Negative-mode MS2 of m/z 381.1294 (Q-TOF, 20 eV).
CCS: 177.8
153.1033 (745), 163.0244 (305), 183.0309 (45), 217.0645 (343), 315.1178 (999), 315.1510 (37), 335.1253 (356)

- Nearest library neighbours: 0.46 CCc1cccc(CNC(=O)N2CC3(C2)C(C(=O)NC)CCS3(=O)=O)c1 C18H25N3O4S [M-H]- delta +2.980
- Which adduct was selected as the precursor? [M+HCOO]-
- Candidate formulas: C14H22F2N2O3S (-2.2 ppm), C12H17ClN10 (-4.2 ppm), C19H22ClFO2 (+5.8 ppm), C10H21F4N4O2P (-7.8 ppm); 64 CHNOPSFCl formulas within 10 ppm
- Composition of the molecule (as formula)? C14H22F2N2O3S
- Which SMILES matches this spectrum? O=C(NC1CC1)C1CCCN1S(=O)(=O)CC1CCCC1(F)F
